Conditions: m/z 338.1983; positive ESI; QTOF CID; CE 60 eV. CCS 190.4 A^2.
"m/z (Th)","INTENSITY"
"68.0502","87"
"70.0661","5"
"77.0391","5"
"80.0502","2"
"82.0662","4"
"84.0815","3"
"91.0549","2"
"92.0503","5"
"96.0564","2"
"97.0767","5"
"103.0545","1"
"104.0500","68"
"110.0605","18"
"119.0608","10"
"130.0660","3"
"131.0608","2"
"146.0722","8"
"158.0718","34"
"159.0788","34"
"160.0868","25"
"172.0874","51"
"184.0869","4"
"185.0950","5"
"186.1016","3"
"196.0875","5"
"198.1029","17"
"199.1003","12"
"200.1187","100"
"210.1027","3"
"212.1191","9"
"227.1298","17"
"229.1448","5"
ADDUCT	[M+H]+
NEUTRAL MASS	337.1903
FORMULA	C19H23N5O
RDBE	11
GROUPS	tertiary amine, benzene ring, piperidine
SMILES	Cc1noc(C)c1CN1CCCC(c2n[nH]c(-c3ccccc3)n2)C1
